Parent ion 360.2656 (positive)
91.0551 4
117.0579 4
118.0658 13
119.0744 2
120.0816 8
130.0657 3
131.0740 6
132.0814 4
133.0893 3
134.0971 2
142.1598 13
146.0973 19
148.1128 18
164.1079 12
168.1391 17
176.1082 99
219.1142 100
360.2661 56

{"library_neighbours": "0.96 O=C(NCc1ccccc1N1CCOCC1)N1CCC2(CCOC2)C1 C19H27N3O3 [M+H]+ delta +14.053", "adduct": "[M+H]+", "formula": "C21H33N3O2", "diagnostic_ions": "91.0551 = benzyl/tropylium", "groups": "aniline nitrogen; urea; benzene ring; piperidine; morpholine", "smiles": "CC(C)(C)C1CCN(C(=O)NCc2ccccc2N2CCOCC2)CC1", "instrument": "Bruker timsTOF Pro 2", "collision_energy": "stepped 20/40/60 eV", "ccs": "192.3"}
